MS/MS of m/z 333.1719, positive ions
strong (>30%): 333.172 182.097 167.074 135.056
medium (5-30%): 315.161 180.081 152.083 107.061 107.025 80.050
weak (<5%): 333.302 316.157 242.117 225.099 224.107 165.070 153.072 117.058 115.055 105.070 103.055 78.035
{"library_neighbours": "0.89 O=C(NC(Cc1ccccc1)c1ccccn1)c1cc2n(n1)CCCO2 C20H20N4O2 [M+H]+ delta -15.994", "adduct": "[M+H]+", "neutral_mass": "332.1637", "formula": "C20H20N4O", "precursor_ion": "C20H21N4O+", "fragments": "182.097 C13H12N+, 180.081 C13H10N+, 152.083 C7H10N3O+, 135.056 C7H7N2O+, 107.061 C6H7N2+", "smiles": "O=C(NC(Cc1ccccc1)c1ccccn1)c1cn2c(n1)CCC2", "instrument": "Bruker timsTOF Pro 2", "collision_energy": "stepped 20/40/60 eV", "ccs": "180.6"}
